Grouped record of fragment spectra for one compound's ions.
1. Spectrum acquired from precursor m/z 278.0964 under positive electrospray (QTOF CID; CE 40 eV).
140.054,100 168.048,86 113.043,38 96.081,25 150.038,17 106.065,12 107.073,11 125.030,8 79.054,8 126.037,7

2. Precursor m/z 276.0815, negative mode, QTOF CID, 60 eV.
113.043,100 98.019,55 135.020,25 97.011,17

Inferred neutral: 277.0891 from 278.0964 as [M+H]+; 277.0888 from 276.0815 as [M-H]-
Molecular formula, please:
C13H15N3O2S
Fragment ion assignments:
from the [M-H]- precursor, 135.020 C6H3N2O2-
Structural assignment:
CC(C)(C)c1ncsc1C(=O)Nc1ncccc1O
